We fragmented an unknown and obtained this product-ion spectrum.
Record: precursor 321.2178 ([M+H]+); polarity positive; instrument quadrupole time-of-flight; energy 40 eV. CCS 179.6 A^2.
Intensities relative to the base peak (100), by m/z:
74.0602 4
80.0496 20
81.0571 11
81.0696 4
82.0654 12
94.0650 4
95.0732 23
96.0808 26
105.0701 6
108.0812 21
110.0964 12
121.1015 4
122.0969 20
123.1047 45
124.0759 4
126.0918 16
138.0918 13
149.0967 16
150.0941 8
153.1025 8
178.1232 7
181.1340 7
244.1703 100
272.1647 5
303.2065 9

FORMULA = C18H28N2O3
SMILES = CNC(=O)CC1(O)CCCN(CCOc2cc(C)ccc2C)C1
